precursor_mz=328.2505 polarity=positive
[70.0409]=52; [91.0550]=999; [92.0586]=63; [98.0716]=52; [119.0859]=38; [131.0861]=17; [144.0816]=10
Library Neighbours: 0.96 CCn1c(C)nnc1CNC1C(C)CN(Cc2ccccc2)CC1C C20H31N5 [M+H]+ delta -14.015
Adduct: [M+H]+
Neutral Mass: 327.2423
Formula: C19H29N5
Precursor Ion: C19H30N5+
Fragments: 98.0716 C4H8N3+, 91.0550 C7H7+, 70.0409 C2H4N3+
Diagnostic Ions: 91.0550 = benzyl/tropylium
Smiles: C1CC(NCc2nncn2CC)CCN1C(C)Cc1ccccc1
Instrument: Bruker timsTOF Pro 2
Collision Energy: 60 eV
Ccs: 178.8
